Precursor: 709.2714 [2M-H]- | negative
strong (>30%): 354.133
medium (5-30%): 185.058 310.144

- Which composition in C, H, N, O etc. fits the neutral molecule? C18H20F3NO3
- Assign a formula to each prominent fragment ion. 185.058 C10H8F3-
- Equivalents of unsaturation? 8
- Structural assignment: CC1CC(C(=O)O)CN(C(=O)C2(c3cccc(C(F)(F)F)c3)CC2)C1
- Instrument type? Bruker timsTOF Pro 2
- CE: 20/40/60 eV combined
- Collision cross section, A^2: 257.1
